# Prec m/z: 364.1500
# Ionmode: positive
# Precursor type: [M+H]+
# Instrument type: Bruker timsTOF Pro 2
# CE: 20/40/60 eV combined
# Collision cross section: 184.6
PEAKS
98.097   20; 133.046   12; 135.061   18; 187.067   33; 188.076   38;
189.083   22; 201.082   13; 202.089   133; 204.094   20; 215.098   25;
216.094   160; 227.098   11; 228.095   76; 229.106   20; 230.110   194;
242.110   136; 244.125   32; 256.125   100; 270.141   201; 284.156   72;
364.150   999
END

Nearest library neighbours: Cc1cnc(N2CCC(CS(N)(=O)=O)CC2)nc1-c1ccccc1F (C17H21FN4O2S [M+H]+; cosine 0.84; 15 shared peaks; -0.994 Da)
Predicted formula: C18H22FN3O2S
MS2 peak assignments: 270.141 C16H17FN3+; 256.125 C15H15FN3+; 242.110 C14H13FN3+; 230.110 C13H13FN3+; 216.094 C12H11FN3+
Elucidated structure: Cc1cnc(N2CCCC(CS(C)(=O)=O)C2)nc1-c1ccccc1F
